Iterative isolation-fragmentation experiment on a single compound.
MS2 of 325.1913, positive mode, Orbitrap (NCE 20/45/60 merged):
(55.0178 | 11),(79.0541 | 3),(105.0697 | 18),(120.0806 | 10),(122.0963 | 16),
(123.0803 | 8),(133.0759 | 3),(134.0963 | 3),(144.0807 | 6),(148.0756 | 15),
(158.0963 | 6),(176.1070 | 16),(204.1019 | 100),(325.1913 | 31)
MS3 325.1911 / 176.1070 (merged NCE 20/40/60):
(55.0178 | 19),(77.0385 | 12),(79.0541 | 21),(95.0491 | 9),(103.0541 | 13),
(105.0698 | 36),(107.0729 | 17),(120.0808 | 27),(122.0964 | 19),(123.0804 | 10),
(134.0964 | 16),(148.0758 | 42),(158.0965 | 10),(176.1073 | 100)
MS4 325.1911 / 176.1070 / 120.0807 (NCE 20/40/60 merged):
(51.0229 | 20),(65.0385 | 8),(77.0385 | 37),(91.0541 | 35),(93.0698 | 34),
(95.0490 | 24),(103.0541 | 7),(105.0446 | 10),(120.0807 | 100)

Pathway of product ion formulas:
C20H25N2O2+, minus C9H11NO gives C11H14NO+, minus C3H4O gives C8H10N+
1. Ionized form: [M+H]+
2. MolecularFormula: C20H24N2O2
3. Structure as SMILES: Cc1cc(C)cc(NC(=O)CCC(=O)Nc2cc(C)cc(C)c2)c1
